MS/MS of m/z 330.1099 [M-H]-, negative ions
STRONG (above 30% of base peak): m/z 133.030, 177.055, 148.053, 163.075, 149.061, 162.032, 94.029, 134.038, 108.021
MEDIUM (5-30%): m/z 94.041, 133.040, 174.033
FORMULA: C16H17N3O5
SMILES: COc1ccc2c(c1)OCC(C(=O)Nc1cnn(CC(=O)O)c1)C2
INSTRUMENT: Bruker timsTOF Pro 2
COLLISION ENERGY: 40 eV
CCS: 182.0
